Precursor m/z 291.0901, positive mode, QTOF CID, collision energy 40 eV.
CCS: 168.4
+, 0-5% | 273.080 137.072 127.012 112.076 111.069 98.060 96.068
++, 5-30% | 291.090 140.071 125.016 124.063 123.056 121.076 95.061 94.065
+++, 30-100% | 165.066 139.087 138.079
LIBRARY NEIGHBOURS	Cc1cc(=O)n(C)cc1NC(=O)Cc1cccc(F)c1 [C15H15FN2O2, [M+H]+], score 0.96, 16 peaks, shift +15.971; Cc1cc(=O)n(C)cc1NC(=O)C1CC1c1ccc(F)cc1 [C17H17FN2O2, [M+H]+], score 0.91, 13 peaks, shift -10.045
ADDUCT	[M+H]+
FORMULA	C15H15ClN2O2
SMILES	Cc1cc(=O)n(C)cc1NC(=O)Cc1cccc(Cl)c1
